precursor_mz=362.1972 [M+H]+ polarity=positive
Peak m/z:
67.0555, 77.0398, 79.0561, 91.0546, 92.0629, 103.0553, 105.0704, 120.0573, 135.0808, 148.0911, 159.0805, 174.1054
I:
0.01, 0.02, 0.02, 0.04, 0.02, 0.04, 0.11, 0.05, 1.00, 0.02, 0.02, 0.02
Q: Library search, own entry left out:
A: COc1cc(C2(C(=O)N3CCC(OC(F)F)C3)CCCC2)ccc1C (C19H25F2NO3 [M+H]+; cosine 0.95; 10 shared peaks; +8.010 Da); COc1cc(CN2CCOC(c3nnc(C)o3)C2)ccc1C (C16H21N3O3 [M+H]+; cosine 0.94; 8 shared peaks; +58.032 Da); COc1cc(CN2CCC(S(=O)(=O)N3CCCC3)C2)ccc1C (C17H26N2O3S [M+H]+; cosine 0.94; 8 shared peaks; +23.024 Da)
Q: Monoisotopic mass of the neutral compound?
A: 361.1889
Q: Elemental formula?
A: C20H27NO5
Q: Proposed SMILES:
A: COc1cc(C2(C(=O)N3CCOC(CC(=O)O)C3)CCCC2)ccc1C
Q: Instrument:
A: Bruker timsTOF Pro 2
Q: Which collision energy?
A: 60 eV
Q: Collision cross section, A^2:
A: 183.4
